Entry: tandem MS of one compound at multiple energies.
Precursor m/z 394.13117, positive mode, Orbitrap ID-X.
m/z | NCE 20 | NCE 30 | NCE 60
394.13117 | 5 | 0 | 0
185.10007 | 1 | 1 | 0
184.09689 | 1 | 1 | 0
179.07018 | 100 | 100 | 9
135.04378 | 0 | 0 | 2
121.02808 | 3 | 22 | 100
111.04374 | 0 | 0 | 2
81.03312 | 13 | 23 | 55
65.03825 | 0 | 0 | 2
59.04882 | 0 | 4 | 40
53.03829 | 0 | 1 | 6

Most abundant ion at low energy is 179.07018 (C10H11O3+); at high energy it is 121.02808 (C7H5O2+).
1. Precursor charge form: [M+H]+
2. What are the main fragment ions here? 179.07018 C10H11O3+, 121.02808 C7H5O2+, 81.03312 C5H5O+, 59.04882 C3H7O+
3. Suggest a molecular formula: C19H23NO6S
4. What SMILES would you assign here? COCCOc1ccc(C(=O)N2CCC(S(=O)(=O)Cc3ccco3)C2)cc1
